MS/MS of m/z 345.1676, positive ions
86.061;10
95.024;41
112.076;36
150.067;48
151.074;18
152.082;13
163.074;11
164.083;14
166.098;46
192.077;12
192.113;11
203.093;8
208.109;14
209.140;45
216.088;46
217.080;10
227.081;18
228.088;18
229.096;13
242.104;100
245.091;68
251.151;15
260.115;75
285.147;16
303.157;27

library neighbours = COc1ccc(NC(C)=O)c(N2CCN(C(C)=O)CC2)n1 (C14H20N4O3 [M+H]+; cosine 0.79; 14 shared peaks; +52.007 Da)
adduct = [M+H]+
candidate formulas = C18H23F3O3 (+1.1 ppm), C16H20N6O3 (+1.8 ppm), C15H24F4O4 (-2.2 ppm), C14H22F2N6S (+2.5 ppm), C14H30FO4PS (+4.9 ppm); 58 CHNOPSFCl formulas within 10 ppm
formula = C16H20N6O3
fragments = 260.115 C12H14N5O2+, 242.104 C12H12N5O+, 216.088 C10H10N5O+, 166.098 C8H12N3O+, 150.067 C7H8N3O+
rdbe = 10
smiles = COc1ccc(NC(=O)c2cc[nH]n2)c(N2CCN(C(C)=O)CC2)n1
instrument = Bruker timsTOF Pro 2
collision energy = 40 eV
ccs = 181.3
